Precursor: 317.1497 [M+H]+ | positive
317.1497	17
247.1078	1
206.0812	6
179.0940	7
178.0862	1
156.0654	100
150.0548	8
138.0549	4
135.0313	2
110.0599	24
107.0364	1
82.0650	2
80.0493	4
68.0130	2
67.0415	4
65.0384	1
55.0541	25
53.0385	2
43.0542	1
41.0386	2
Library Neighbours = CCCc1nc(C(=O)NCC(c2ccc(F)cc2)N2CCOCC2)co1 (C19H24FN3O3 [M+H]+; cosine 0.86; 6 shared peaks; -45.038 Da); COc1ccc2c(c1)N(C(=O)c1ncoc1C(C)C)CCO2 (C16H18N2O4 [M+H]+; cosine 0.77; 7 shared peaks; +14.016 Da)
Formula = C17H20N2O4
Precursor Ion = C17H21N2O4+
Smiles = CC1CN(C(=O)c2coc(CCC)n2)c2cc(OC)ccc2O1
Name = 6-methoxy-2-methyl-4-(2-propyl-1,3-oxazole-4-carbonyl)-3,4-dihydro-2H-1,4-benzoxazine
Instrument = Orbitrap ID-X, MSn scans merged into one pseudo-MS2
Collision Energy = merged NCE 20/30/40/60
